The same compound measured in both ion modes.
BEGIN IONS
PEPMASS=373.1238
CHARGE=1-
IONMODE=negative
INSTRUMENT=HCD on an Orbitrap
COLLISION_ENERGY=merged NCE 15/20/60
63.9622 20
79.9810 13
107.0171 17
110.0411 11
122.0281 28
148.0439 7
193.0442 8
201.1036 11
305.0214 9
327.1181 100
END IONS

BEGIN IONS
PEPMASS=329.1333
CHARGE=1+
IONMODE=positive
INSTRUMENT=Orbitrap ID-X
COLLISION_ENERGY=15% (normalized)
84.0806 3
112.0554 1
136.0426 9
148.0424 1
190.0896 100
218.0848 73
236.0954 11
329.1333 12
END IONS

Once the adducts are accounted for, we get 328.1256 from 373.1238 as [M+HCOO]-; 328.1260 from 329.1333 as [M+H]+.
1. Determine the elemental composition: C15H21FN2O3S
2. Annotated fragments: from the [M+HCOO]- precursor, 327.1181 C15H20FN2O3S-, 122.0281 C3H8NO2S-, 107.0171 C3H7O2S-, 79.9810 H2NO2S-, 63.9622 O2S-
3. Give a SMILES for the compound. CCCS(=O)(=O)N1CCC(C(=O)Nc2ccccc2F)CC1
